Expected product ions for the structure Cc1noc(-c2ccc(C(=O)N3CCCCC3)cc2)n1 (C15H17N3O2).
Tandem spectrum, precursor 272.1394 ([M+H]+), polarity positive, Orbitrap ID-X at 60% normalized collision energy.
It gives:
│ mass/charge │ Relative intensity │
│ 83.024 │ 21 │
│ 90.033 │ 14 │
│ 103.017 │ 100 │
│ 104.025 │ 25 │
│ 105.033 │ 33 │
│ 159.055 │ 48 │
│ 160.112 │ 16 │
│ 187.050 │ 29 │
